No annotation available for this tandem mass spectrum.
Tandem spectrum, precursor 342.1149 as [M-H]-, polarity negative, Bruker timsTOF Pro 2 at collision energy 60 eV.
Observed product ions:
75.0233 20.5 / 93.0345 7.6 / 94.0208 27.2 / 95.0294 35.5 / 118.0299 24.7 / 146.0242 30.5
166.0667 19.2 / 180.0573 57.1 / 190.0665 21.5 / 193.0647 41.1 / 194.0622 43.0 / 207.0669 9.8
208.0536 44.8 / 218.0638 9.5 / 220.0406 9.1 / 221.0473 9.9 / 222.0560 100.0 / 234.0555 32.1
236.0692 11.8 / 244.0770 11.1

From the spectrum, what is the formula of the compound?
C19H18FNO4
Proposed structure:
c1(OC)ccccc1CN(C(=O)c1ccc(C(=O)O)cc1F)C1CC1
